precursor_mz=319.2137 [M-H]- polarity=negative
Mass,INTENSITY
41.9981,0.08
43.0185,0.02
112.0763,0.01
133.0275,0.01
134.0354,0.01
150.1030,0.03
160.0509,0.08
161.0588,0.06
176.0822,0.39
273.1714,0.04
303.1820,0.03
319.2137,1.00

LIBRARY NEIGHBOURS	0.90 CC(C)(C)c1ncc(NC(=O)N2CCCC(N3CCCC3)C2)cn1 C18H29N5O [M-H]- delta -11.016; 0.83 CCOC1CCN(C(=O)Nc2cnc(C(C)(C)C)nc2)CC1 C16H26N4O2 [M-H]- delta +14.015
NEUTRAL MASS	320.2212
FORMULA	C17H28N4O2
SMILES	CCOCC1CCCN(C(=O)Nc2cnc(C(C)(C)C)nc2)C1
INSTRUMENT	Orbitrap ID-X
COLLISION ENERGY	merged NCE 20/45/60
